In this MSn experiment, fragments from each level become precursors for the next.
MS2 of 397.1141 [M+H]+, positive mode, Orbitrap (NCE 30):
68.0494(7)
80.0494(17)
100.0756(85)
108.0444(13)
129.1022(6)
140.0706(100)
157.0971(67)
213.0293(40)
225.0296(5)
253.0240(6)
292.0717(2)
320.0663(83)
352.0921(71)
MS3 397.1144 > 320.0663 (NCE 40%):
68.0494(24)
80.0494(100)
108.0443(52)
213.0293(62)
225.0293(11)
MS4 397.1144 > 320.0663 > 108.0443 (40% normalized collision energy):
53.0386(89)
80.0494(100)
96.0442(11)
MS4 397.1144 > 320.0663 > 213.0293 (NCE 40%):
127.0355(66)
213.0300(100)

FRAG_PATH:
C17H19F2N4O3S+ -(C2H7NO2)-> C15H12F2N3OS+ -(C9H6F2N2S)-> C6H6NO+
C17H19F2N4O3S+ -(C2H7NO2)-> C15H12F2N3OS+ -(C6H5NO)-> C9H7F2N2S+
What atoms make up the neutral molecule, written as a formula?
C17H18F2N4O3S
Enter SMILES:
c1(-c2csc(NC(=O)CN3CC(OC)CC3C(N)=O)n2)ccc(F)c(F)c1
